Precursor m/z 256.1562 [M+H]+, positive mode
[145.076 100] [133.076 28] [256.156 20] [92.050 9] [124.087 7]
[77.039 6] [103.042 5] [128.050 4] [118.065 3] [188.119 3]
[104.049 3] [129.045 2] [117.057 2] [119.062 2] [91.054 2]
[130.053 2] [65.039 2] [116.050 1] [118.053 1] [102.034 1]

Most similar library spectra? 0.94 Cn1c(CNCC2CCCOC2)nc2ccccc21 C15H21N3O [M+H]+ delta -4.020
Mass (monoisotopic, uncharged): 255.1484
Possible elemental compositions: C14H17N5 (+2.1 ppm), C10H22FNO5 (+2.8 ppm), C13H22ClN3 (-5.1 ppm), C8H19F2N5O2 (-6.9 ppm); 9 CHNOPSFCl formulas within 10 ppm
What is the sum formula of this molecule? C14H17N5
Proposed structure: Cn1c(CNCCn2cccn2)nc2ccccc21
Which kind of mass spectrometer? Bruker timsTOF Pro 2
Collision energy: stepped 20/40/60 eV
CCS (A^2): 155.4
